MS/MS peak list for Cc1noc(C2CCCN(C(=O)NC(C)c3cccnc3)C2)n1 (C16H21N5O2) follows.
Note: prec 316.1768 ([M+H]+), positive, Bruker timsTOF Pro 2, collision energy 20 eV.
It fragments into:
major, over 30%: 316.1776 [C16H22N5O2+] 194.0929 [C9H12N3O2+] 106.0656 [C7H8N+]. moderate, 5 to 30%: 168.1135 [C8H14N3O+] 211.1195 [C9H15N4O2+] 149.0713 [C8H9N2O+]. minor, up to 5%: 139.0870 [C7H11N2O+].
Ion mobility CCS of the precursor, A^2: 170.9
